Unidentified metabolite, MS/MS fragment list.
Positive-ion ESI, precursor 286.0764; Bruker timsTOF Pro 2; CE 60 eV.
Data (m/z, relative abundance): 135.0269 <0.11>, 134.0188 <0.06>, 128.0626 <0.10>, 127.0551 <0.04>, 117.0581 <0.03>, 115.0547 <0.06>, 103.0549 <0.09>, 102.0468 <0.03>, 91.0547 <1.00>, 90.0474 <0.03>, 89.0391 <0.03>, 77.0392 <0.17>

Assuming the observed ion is [M+H-CH3OH]+, M is 286.0764 + 31.0189 = 317.0953 Da.
Mass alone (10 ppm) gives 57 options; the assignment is C14H15N5O2S, error +2.2 ppm, RDBE 10.
My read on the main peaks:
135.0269 C8H7S+, loss of C5H5N5O
134.0188 C8H6S+, loss of C5H6N5O
115.0547 C9H7+, loss of C4H5N5OS
103.0549 C8H7+, loss of C5H5N5OS
91.0547 C7H7+, loss of C6H5N5OS; benzyl/tropylium
89.0391 C7H5+, loss of C6H7N5OS
77.0392 C6H5+, loss of C7H7N5OS; phenyl
Record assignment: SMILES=COC(CSc1nnc(Cn2cncn2)o1)c1ccccc1; formula=C14H15N5O2S
